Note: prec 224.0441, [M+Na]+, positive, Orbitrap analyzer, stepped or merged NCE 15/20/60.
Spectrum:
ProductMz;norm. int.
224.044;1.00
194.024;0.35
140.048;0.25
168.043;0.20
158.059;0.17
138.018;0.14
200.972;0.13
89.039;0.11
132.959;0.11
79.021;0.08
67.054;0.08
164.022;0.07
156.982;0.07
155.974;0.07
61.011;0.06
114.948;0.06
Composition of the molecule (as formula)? C7H8FN3O3
2D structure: O=C(O)c1cn(C2COCC2F)nn1
